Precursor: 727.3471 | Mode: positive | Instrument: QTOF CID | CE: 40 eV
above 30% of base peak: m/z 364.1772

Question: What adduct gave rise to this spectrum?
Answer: [2M+H]+
Question: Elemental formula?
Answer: C20H21N5O2
Question: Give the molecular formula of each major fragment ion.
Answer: 364.1772 C20H22N5O2+
Question: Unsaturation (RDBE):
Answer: 13
